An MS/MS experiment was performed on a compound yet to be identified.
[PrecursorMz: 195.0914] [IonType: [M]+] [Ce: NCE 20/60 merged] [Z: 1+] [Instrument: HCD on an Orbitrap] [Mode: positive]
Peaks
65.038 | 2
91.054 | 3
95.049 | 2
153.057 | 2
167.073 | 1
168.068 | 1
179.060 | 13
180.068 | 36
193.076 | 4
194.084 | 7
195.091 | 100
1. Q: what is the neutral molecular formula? C13H11N2+
2. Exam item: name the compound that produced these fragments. 5-methylphenazin-5-ium
3. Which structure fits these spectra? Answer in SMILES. C[n+]1c2ccccc2nc2ccccc21
